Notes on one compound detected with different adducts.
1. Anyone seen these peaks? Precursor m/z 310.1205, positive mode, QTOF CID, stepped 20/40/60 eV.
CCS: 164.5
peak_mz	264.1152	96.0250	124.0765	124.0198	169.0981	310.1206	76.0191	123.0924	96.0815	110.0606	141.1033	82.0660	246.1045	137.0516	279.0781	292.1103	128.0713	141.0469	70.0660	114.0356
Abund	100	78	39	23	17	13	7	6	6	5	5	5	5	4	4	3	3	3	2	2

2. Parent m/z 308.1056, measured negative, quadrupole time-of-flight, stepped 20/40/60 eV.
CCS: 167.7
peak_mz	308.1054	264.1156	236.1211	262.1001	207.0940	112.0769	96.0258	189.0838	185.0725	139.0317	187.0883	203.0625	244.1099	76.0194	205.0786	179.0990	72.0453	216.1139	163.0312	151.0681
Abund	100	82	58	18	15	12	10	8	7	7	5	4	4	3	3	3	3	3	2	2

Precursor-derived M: 309.1132 from 310.1205 as [M+H]+; 309.1129 from 308.1056 as [M-H]-.
1. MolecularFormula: C14H16FN3O4
2. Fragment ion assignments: from the [M+H]+ precursor, 264.1152 C13H15FN3O2+; 124.0198 C6H3FNO+; 110.0606 C6H8NO+; 96.0815 C6H10N+; 96.0250 C5H3FN+
3. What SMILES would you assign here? c1cc(F)cnc1C(=O)N1CC(C(=O)NC)CCC1C(=O)O
